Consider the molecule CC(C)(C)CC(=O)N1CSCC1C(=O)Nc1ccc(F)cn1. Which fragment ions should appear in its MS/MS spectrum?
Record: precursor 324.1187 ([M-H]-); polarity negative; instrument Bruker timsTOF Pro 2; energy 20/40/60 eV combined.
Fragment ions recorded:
84.0265[3];84.9754[6];111.0366[84];166.0858[3];180.0579[100];192.0571[2];197.0202[10];212.0740[2];226.0461[92];324.1196[26]
CCS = 176.1
